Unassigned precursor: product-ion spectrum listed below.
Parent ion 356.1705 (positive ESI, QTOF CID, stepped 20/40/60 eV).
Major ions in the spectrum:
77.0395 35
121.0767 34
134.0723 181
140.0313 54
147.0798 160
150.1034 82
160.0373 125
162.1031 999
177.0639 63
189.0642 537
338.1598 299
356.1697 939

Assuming [M+H]+, subtracting the adduct gives 356.1705 - 1.0073 = 355.1632 Da for the neutral.
Taking C16H20F3N5O from the 46 candidates at 10 ppm (+3.5 ppm error, RDBE 8).
Major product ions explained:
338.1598 C16H19F3N5+, loss of water (H2O)
189.0642 C8H8F3N2+, loss of C8H13N3O
177.0639 C7H8F3N2+, loss of C9H13N3O
162.1031 C9H12N3+, loss of C7H9F3N2O
160.0373 C7H5F3N+, loss of C9H16N4O
What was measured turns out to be Cc1cc(C(F)(F)F)cc(NCC2CC(c3nnc(C)[nH]3)CC2O)n1, i.e. C16H20F3N5O.
